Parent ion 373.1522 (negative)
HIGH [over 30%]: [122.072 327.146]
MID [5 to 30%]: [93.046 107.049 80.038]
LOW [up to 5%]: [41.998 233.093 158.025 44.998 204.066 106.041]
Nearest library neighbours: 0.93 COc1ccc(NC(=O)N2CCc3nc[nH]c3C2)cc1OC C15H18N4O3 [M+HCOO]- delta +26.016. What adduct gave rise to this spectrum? [M+HCOO]-. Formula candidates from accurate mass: C14H29FO3S2 (-0.7 ppm), C10H20N10OS (-0.7 ppm), C17H20N4O3 (+1.4 ppm), C14H21FN4O4 (-2.1 ppm), C15H25N2O4P (-3.6 ppm); 21 CHNOPSFCl formulas within 5 ppm. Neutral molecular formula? C17H20N4O3. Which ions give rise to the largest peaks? 327.146 C17H19N4O3-, 233.093 C12H13N2O3-, 122.072 C6H8N3-, 107.049 C5H5N3-, 93.046 C5H5N2-, 80.038 C4H4N2-, 41.998 CNO-. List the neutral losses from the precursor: CH2O2 (formic acid from the adduct) to 327.146. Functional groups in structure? ester, urea, benzene ring, imidazole. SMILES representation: CCOC(=O)Cc1ccc(NC(=O)N2CCc3nc[nH]c3C2)cc1. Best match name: ETHYL 2-[4-({1H,4H,5H,6H,7H-IMIDAZO[4,5-C]PYRIDINE-5-CARBONYL}AMINO)PHENYL]ACETATE. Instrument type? Orbitrap ID-X, MSn scans merged into one pseudo-MS2. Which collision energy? merged NCE 15/20/40/60.
